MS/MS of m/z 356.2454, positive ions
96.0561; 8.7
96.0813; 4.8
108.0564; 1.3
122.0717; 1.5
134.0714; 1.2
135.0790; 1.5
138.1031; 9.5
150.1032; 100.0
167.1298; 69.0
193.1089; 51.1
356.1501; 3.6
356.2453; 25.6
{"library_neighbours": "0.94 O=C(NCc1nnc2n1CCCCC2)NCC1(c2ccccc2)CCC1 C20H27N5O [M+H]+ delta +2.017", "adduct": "[M+H]+", "candidate_formulas": "C20H29N5O (+2.6 ppm), C15H29F4N5 (+6.2 ppm), C19H33NO5 (+6.3 ppm), C13H34N5O4P (+9.2 ppm); 17 CHNOPSFCl formulas within 10 ppm", "formula": "C20H29N5O", "fragments": "193.1089 C9H13N4O+, 167.1298 C8H15N4+, 150.1032 C8H12N3+, 138.1031 C7H12N3+, 96.0561 C4H6N3+", "groups": "urea, benzene ring", "name": "1-{2-[4-(propan-2-yl)phenyl]ethyl}-3-({5H,6H,7H,8H,9H-[1,2,4]triazolo[4,3-a]azepin-3-yl}methyl)urea", "smiles": "C(NC(=O)NCCc1ccc(C(C)C)cc1)c1nnc2n1CCCCC2", "instrument": "Bruker timsTOF Pro 2", "collision_energy": "20/40/60 eV combined", "ccs": "186.7"}
